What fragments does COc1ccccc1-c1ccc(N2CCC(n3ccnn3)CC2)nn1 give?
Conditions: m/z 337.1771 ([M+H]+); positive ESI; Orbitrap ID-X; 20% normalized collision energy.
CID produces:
Intense, >30%: 214.0972, 268.1441, 337.1770
Moderate, 5-30%: 240.1129
Faint, <5%: 269.1521
